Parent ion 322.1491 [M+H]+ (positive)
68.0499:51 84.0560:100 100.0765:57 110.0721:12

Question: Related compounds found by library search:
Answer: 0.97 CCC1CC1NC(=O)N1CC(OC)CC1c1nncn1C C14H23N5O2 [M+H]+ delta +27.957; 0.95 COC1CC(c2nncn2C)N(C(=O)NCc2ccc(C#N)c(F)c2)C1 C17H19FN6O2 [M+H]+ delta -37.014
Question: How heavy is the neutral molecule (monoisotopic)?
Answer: 321.1413
Question: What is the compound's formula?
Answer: C12H18F3N5O2
Question: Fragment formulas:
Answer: 100.0765 C5H10NO+, 84.0560 C3H6N3+, 68.0499 C4H6N+
Question: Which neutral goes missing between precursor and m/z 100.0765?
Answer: C7H9F3N4O
Question: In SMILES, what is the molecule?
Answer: COC1CC(c2nncn2C)N(C(=O)NC(C)C(F)(F)F)C1
Question: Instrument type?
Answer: Bruker timsTOF Pro 2
Question: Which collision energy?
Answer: 40 eV
Question: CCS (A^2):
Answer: 170.0
